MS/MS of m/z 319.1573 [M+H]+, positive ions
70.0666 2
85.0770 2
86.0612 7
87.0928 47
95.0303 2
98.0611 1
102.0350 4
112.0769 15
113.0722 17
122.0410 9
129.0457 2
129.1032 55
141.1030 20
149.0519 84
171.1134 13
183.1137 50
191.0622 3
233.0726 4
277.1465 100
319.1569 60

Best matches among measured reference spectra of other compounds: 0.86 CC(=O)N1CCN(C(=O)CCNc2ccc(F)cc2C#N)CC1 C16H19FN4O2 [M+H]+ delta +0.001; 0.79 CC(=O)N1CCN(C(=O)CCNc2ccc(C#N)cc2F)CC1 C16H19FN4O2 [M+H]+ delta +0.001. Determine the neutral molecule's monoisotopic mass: 318.1492. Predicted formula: C16H19FN4O2. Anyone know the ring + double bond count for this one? 9. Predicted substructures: amide, aniline nitrogen, nitrile, benzene ring, piperazine, aryl fluoride. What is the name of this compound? 2-{[3-(4-acetylpiperazin-1-yl)-3-oxopropyl]amino}-6-fluorobenzonitrile. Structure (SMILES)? CC(=O)N1CCN(C(=O)CCNc2cccc(F)c2C#N)CC1. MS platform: Bruker timsTOF Pro 2. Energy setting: stepped 20/40/60 eV. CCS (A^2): 167.6.
